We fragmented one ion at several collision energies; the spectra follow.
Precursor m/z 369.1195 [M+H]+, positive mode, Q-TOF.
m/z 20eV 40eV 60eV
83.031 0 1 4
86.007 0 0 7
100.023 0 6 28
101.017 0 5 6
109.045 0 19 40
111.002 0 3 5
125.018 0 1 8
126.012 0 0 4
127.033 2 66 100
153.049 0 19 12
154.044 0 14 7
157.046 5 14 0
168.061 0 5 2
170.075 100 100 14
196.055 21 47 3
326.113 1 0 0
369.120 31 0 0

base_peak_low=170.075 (C7H12N3S+); base_peak_high=127.033 (C5H7N2S+)
Question: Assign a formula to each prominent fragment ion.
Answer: 170.075 C7H12N3S+; 157.046 C8H7F2O+; 127.033 C5H7N2S+
Question: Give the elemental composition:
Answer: C16H18F2N4O2S
Question: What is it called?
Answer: N-{[2-(difluoromethoxy)phenyl]methyl}-4-(1,3-thiazol-2-yl)piperazine-1-carboxamide
Question: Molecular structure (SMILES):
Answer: O=C(NCc1ccccc1OC(F)F)N1CCN(c2nccs2)CC1
